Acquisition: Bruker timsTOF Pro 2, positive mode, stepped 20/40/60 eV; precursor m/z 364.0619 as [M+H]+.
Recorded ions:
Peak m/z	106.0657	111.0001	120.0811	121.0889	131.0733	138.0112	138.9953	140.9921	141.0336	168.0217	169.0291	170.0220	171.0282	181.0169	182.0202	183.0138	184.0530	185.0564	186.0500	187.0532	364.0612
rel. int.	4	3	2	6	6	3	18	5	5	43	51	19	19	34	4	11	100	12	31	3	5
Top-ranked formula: C17H15Cl2N3O2
Which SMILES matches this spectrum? COc1cc(Cl)c(C)cc1NCc1nnc(-c2ccccc2Cl)o1
